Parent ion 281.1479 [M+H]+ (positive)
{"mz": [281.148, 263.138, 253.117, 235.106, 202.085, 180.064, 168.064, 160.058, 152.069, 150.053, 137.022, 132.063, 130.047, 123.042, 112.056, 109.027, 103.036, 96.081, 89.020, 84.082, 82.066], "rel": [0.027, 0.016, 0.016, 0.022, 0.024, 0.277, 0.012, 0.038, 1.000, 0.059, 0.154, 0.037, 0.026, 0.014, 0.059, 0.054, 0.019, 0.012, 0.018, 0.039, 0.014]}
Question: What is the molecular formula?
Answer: C12H19F3N2O2
Question: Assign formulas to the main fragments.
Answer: 180.064 C7H9F3NO+, 152.069 C6H9F3N+, 137.022 C5H4F3O+
Question: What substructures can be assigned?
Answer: amide; alcohol; tertiary amine; pyrrolidine; trifluoromethyl
Question: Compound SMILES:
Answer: CN1CC(C(=O)NCC2(O)CCC2)C(C(F)(F)F)C1
Question: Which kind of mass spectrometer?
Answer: Bruker timsTOF Pro 2
Question: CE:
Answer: 40 eV
Question: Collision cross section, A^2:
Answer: 161.9
